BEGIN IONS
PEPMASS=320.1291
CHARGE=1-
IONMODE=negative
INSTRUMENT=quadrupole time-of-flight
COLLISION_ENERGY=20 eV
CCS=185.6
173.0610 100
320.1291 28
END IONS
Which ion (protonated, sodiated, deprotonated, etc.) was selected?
[M-H]-
Molecular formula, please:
C20H19NO3
What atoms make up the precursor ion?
C20H18NO3-
Molecular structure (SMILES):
Cc1ccc(C)c(NC(=O)c2cc(=O)c3c(C)cc(C)cc3o2)c1
